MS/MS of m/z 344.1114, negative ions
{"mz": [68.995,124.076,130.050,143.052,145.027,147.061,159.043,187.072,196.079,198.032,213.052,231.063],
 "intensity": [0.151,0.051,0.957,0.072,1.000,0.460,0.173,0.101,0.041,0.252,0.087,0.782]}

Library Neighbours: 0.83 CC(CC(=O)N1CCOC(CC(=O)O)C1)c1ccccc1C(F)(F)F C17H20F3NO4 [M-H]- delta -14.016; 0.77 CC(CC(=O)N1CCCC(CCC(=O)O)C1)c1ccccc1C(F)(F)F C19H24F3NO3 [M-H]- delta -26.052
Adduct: [M-H]-
Neutral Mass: 345.1188
Candidate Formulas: C22H19NOS (-0.2 ppm), C16H18F3NO4 (-0.3 ppm), C11H21F2N3O5S (+4.9 ppm), C13H18F2N5O2P (+6.0 ppm), C16H21F2NO3S (-6.8 ppm); 69 CHNOPSFCl formulas within 10 ppm
Formula: C16H18F3NO4
Smiles: CC(CC(=O)N1CCOCC1C(=O)O)c1ccccc1C(F)(F)F
Instrument: Bruker timsTOF Pro 2
Collision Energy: 40 eV
Ccs: 182.8
